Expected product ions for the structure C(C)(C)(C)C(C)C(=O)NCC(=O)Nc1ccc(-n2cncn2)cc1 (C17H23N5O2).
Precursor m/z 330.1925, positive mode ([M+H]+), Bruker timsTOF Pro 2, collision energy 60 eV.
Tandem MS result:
Strong, >30%:
187.062 173.083
Medium, 5-30%:
134.072 161.083 118.054 160.075 216.089 160.051 201.078 146.072
Weak, <5%:
145.063 117.048
